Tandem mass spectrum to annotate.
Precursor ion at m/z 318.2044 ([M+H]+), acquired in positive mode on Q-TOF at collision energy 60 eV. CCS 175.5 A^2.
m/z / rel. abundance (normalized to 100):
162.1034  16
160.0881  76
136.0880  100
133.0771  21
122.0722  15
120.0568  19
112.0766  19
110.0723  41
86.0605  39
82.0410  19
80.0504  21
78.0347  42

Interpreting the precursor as [M+H]+ gives M = 318.2044 - 1.0073, i.e. 317.1971 Da.
For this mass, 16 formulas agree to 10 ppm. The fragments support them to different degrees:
C12H24FN7O2 -1.3 ppm, 69%
C17H26F3NO +1.5 ppm, 77%
C15H23N7O +2.3 ppm, 100%
C13H28N5O2P -3.0 ppm, 69%
C19H27NO3 -6.2 ppm, 95%
C15H23N7O accounts for m/z 133.0771 as C8H9N2+, something the runner-up C19H27NO3 cannot do.
Since C15H23N7O explains more fragment intensity than any rival, it was chosen (+2.3 ppm, RDBE 8).
Reading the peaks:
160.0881 C9H10N3+, loss of C6H14N4O
136.0880 C7H10N3+, loss of C8H14N4O
110.0723 C5H8N3+, loss of C10H16N4O
86.0605 C4H8NO+, loss of C11H16N6
78.0347 C5H4N+, loss of C10H20N6O
Observed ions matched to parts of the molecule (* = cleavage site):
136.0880 *CC(*)c1nc(C2CC2)n[nH]1
110.0723 *Cc1ncnn1CC
Best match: 3-cyclopropyl-5-[(2S,4R)-1-[(1-ethyl-1H-1,2,4-triazol-5-yl)methyl]-4-methoxypyrrolidin-2-yl]-1H-1,2,4-triazole (C15H23N7O), SMILES CCn1ncnc1CN1CC(OC)CC1c1nc(C2CC2)n[nH]1
